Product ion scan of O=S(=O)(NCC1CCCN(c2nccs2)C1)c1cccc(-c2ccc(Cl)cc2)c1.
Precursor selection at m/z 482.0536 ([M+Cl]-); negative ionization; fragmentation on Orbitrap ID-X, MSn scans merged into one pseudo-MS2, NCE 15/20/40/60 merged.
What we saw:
#m/z;abundance
63.962;20
64.970;54
97.994;100
99.002;15
167.064;65
187.032;15
202.043;14
203.027;7
250.993;17
266.004;23
446.076;81
